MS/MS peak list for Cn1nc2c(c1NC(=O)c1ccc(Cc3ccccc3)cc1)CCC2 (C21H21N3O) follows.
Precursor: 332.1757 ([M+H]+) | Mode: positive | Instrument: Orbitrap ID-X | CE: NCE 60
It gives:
strong (>30%): 152.0616 195.0802
medium (5-30%): 165.0696 166.0774 167.0853
weak (<5%): 139.0862
